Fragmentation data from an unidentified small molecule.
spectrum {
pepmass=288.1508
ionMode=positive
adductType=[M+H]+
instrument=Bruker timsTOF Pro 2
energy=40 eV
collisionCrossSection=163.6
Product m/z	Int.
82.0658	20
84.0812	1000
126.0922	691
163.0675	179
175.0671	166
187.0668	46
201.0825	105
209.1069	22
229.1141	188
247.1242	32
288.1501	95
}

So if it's [M+H]+, the molecule itself is 288.1508 - 1.0073 = 287.1435 Da.
For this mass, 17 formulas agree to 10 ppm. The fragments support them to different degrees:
C16H18FN3O +0.5 ppm, 100%
C15H23ClFNO -5.9 ppm, 93%
C11H21N5O2S +6.7 ppm, 100%
Fragment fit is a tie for C16H18FN3O and C11H21N5O2S. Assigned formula C16H18FN3O (+0.5 ppm, RDBE 9).
Fragment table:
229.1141 C14H14FN2+, loss of C2H5NO
201.0825 C12H10FN2+, loss of C4H9NO
187.0668 C11H8FN2+, loss of C5H11NO
175.0671 C10H8FN2+, loss of C6H11NO
163.0675 C9H8FN2+, loss of C7H11NO
126.0922 C7H12NO+, loss of C9H7FN2
84.0812 C5H10N+, loss of C11H9FN2O; tetrahydropyridinium (piperidine type)
Fragment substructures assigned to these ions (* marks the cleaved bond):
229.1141 *C1CCCN(c2ccnc3cc(F)ccc23)C1
163.0675 *N(*)c1ccnc2cc(F)ccc12
126.0922 *CCCC(C*)NC(C)=O
84.0812 *C1CCCN(*)C1
The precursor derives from N-[1-(7-fluoroquinolin-4-yl)piperidin-3-yl]acetamide (C16H18FN3O), SMILES CC(=O)NC1CCCN(c2ccnc3cc(F)ccc23)C1.
Similar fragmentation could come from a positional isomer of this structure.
